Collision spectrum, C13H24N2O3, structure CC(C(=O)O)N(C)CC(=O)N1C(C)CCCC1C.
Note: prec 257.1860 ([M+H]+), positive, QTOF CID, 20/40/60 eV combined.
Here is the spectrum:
mz | INTENSITY | Annotation
--- | --- | ---
88.077 | 0.38 | C4H10NO+
114.129 | 0.12 | C7H16N+
116.071 | 1.00 | C5H10NO2+
211.181 | 0.07 | C12H23N2O+
257.187 | 0.22 | C13H25N2O3+
Ion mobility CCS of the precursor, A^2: 162.6
